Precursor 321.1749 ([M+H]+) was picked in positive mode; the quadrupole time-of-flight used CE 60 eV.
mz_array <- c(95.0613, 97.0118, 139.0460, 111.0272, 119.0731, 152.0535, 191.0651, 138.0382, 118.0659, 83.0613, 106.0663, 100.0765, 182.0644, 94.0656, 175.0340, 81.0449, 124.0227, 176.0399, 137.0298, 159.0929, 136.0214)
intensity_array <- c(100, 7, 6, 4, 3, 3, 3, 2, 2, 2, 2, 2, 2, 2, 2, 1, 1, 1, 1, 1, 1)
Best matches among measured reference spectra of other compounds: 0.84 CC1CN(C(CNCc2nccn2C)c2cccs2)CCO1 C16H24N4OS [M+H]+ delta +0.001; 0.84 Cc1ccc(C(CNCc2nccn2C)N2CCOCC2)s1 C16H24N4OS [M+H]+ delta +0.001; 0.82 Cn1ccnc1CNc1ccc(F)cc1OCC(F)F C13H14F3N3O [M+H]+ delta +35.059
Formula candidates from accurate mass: C16H24N4OS (+1.7 ppm), C13H22F6N2 (-3.4 ppm), C13H28N4OS2 (-8.8 ppm); 26 CHNOPSFCl formulas within 10 ppm
Which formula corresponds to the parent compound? C16H24N4OS
Total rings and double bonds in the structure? 7
Predicted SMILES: n1ccn(C)c1CN(C)CC(c1cccs1)N1CCOCC1
